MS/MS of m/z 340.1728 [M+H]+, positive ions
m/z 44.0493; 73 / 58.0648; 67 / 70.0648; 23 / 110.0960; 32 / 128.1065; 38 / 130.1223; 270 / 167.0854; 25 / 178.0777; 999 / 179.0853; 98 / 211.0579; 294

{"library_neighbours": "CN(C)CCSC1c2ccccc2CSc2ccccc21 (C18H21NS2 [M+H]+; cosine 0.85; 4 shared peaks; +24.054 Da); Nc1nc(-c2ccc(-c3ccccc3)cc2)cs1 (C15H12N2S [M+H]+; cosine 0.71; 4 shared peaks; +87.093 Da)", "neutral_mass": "339.1657", "formula": "C21H25NOS", "fragments": "211.0579 C14H11S+, 179.0853 C14H11+, 178.0777 C14H10+, 130.1223 C7H16NO+, 44.0493 C2H6N+", "smiles": "c12ccccc1C(OC1CCCN(C)CC1)c1ccccc1SC2", "instrument": "Orbitrap ID-X", "collision_energy": "60% (normalized)"}
